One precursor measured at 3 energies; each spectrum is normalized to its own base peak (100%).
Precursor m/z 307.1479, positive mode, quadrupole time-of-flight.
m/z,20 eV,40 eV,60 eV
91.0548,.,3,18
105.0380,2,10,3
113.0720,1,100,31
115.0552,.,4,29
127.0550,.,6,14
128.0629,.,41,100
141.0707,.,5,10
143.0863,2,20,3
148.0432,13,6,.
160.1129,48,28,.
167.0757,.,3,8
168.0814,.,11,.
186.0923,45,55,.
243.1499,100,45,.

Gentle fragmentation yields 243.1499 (C15H19N2O+) as the main ion, while stronger fragmentation makes 128.0629 (C10H8+) the main ion.
{"adduct": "[M+H]+", "formula": "C16H22N2O2S", "name": "N-(1-methanesulfinylpropan-2-yl)-5-phenyl-1,2,3,6-tetrahydropyridine-1-carboxamide", "smiles": "S(C)(=O)CC(C)NC(=O)N1CCC=C(c2ccccc2)C1"}
